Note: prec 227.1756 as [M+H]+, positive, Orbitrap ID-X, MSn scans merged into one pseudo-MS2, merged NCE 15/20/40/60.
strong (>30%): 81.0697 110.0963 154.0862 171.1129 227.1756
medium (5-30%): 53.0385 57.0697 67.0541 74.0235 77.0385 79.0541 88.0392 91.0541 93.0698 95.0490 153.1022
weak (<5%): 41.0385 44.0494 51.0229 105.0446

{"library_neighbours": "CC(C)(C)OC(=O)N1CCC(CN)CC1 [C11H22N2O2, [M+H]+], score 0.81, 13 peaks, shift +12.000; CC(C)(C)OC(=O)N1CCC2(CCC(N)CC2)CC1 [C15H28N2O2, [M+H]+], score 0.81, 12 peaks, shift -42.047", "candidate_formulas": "C12H22N2O2 (+0.9 ppm)", "formula": "C12H22N2O2", "fragments": "171.1129 C8H15N2O2+, 154.0862 C8H12NO2+, 153.1022 C8H13N2O+, 110.0963 C7H12N+, 93.0698 C7H9+, 81.0697 C6H9+, 79.0541 C6H7+, 57.0697 C4H9+", "smiles": "CC(C)(C)OC(=O)N1CC2CC(N)CC2C1"}
